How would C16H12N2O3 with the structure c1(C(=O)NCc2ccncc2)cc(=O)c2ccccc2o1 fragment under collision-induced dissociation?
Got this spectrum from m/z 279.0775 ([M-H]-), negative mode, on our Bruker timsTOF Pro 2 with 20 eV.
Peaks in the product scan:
| m/z | rel. int. | ion |
|---|---|---|
| 145.029 | 999 | C9H5O2- |
| 133.040 | 130 | C7H5N2O- |
| 279.078 | 73 | C16H11N2O3- |
| 105.046 | 58 | C6H5N2- |
CCS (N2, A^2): 167.8
